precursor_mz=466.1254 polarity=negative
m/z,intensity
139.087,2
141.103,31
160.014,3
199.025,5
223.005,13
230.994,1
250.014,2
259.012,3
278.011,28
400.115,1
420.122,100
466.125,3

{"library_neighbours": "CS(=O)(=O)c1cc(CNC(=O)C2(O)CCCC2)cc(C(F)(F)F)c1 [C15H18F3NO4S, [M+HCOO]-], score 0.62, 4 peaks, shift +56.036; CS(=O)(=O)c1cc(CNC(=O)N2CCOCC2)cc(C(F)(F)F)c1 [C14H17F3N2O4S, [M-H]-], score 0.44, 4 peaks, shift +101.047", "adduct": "[M+HCOO]-", "neutral_mass": "421.1283", "candidate_formulas": "C17H22F3N3O4S (-2.6 ppm), C13H27NO12S (+4.3 ppm), C20H21F6NS (-6.4 ppm), C16H27ClF3NO4S (-7.0 ppm); 193 CHNOPSFCl formulas within 10 ppm", "formula": "C17H22F3N3O4S", "fragments": "420.122 C17H21F3N3O4S-, 223.005 C8H6F3O2S-, 141.103 C7H13N2O-", "groups": "amide, sulfone, urea, benzene ring, piperidine, trifluoromethyl", "smiles": "CC(=O)NC1CCN(C(=O)NCc2cc(C(F)(F)F)cc(S(C)(=O)=O)c2)CC1", "instrument": "Bruker timsTOF Pro 2", "collision_energy": "20/40/60 eV combined", "ccs": "197.3"}
